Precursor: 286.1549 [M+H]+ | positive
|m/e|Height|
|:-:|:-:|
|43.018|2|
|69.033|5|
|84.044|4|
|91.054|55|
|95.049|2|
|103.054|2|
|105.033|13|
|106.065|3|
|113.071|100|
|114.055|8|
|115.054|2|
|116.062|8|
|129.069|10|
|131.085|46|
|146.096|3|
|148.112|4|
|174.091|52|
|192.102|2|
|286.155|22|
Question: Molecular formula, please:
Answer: C16H19N3O2
Question: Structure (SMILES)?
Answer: Cc1cc(CNC(=O)N2CCCC2c2ccccc2)no1
Question: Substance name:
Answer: N-[(5-methyl-1,2-oxazol-3-yl)methyl]-2-phenylpyrrolidine-1-carboxamide
Question: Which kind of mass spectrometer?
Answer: Orbitrap ID-X
Question: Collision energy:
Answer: merged NCE 15/20/60
